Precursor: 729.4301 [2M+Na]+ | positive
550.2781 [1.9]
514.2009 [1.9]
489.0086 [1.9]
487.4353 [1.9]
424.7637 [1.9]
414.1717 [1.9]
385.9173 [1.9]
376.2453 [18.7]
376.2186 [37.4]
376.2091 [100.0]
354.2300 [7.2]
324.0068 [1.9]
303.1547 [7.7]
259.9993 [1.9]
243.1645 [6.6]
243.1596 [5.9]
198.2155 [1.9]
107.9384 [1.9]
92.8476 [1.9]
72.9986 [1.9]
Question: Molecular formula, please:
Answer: C20H27N5O
Question: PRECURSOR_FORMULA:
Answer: C40H54N10NaO2+
Question: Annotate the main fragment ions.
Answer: 376.2091 C20H27N5NaO+
Question: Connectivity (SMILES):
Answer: C1CC1C1CN(C(=O)c2[nH]ccc2C2CC2)CC1c1nc(C(C)C)n[nH]1
Question: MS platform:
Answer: Bruker timsTOF Pro 2
Question: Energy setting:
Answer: stepped 20/40/60 eV
Question: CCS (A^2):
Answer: 273.7
